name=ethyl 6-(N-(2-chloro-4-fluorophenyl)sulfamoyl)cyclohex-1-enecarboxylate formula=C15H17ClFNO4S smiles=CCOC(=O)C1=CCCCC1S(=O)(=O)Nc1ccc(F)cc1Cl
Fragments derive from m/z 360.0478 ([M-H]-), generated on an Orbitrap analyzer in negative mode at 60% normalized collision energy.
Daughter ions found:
strong (>30%): 144.0010
medium (5-30%): 142.9931 108.0246
